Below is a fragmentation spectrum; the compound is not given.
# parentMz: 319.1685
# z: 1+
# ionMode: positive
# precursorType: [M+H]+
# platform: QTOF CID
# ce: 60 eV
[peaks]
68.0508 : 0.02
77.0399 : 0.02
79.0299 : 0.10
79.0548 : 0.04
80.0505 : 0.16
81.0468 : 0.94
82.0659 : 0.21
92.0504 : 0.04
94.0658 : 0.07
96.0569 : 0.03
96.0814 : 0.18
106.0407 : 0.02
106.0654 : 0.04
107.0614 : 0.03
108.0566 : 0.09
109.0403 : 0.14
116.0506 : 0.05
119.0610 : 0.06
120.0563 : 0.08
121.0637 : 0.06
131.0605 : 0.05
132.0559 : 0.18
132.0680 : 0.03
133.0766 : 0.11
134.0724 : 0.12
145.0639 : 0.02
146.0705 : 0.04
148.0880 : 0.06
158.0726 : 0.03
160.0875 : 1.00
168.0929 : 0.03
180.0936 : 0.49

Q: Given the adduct [M+H]+, what is the neutral mass? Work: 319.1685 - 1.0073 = 318.1612 Da.
10 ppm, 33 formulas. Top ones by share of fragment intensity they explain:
C12H20F2N6O2 -1.1 ppm, 94%
C15H19FN6O +2.5 ppm, 100%
C13H24FN4O2P -2.7 ppm, 94%
C15H22N6S -4.5 ppm, 100%
C12H23FN6OS -8.1 ppm, 94%
While C15H19FN6O and C15H22N6S explain an equal share of the peaks, the assignment goes to C15H19FN6O (+2.5 ppm, RDBE 9).
How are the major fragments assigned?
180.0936 C9H11FN3+, loss of C6H9N3O
168.0929 C8H11FN3+, loss of C7H9N3O
146.0705 C8H8N3+, loss of C7H12FN3O
133.0766 C8H9N2+, loss of C7H11FN4O
132.0559 C7H6N3+, loss of C8H14FN3O
131.0605 C8H7N2+, loss of C7H13FN4O
109.0403 C5H5N2O+, loss of C10H15FN4
96.0814 C6H10N+, loss of C9H10FN5O
82.0659 C5H8N+, loss of C10H12FN5O
Observed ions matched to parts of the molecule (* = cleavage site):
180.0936 *CC1CC(F)CN1c1ccncn1
168.0929 *C1CC(F)CN1c1ccncn1
146.0705 *C1CC(*)N(c2ccncn2)C1
109.0403 *C(=O)Cc1ccn[nH]1
Here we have N-{[(2S,4S)-4-fluoro-1-(pyrimidin-4-yl)pyrrolidin-2-yl]methyl}-N-methyl-2-(1H-pyrazol-5-yl)acetamide, C15H19FN6O, whose SMILES is CN(CC1CC(F)CN1c1ccncn1)C(=O)Cc1ccn[nH]1.
